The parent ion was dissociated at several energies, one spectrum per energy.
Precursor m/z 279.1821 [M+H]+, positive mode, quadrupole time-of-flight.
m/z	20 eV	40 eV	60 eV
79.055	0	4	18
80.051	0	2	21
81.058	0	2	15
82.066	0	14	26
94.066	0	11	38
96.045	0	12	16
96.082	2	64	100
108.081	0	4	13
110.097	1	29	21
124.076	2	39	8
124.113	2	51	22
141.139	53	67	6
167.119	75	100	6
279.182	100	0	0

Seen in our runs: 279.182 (C14H23N4O2+) tops the low-energy scan, 96.082 (C6H10N+) tops the high-energy scan.
Formula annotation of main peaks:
167.119 C9H15N2O+, 141.139 C8H17N2+, 124.113 C8H14N+, 124.076 C7H10NO+, 110.097 C7H12N+, 108.081 C7H10N+, 96.082 C6H10N+, 96.045 C5H6NO+
Which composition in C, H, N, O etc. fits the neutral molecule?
C14H22N4O2
Proposed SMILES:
Cc1cc(CNC(=O)N2CCC3CCN(C)CC32)on1
